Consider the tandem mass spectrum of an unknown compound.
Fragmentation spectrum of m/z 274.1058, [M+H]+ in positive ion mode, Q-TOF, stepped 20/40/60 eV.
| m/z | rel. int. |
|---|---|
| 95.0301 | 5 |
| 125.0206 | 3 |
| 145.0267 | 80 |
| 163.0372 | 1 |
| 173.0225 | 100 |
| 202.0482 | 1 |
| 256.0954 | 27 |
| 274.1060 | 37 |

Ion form [M+H]+; neutral M computed as 274.1058 - 1.0073 = 273.0985.
Taking C13H14F3NO2 from the 29 candidates at 10 ppm (+3.1 ppm error, RDBE 6).
With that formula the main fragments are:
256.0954 C13H13F3NO+, loss of water (H2O)
173.0225 C8H4F3O+, loss of C5H11NO
145.0267 C7H4F3+, loss of C6H11NO2
Substructures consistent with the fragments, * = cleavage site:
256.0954 *C1CCN(C(=O)c2cccc(C(F)(F)F)c2)CC1
173.0225 *C(=O)c1cccc(C(F)(F)F)c1
145.0267 *c1cccc(C(F)(F)F)c1
Final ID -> O=C(c1cccc(C(F)(F)F)c1)N1CCC(O)CC1 | C13H14F3NO2
